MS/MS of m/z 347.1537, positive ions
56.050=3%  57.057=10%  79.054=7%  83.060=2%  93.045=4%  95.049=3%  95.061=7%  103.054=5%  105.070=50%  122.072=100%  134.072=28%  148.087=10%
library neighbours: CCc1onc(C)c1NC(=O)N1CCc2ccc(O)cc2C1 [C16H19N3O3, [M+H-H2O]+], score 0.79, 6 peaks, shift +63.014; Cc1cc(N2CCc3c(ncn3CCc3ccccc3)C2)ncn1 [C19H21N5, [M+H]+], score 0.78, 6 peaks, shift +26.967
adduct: [M+H]+
candidate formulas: C17H22N4O2S (+0.2 ppm), C14H26ClF3N2S (+2.0 ppm), C15H29Cl2FO3 (-3.9 ppm); 35 CHNOPSFCl formulas within 5 ppm
formula: C17H22N4O2S
fragments: 148.087 C8H10N3+, 134.072 C7H8N3+, 122.072 C6H8N3+, 105.070 C8H9+, 103.054 C8H7+, 95.061 C5H7N2+, 79.054 C6H7+, 57.057 C3H7N+
smiles: Cc1ccc(N2CC(N(C)S(=O)(=O)CCc3ccccc3)C2)nn1
name: N-methyl-N-[1-(6-methylpyridazin-3-yl)azetidin-3-yl]-2-phenylethane-1-sulfonamide
instrument: Orbitrap ID-X
collision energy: NCE 60
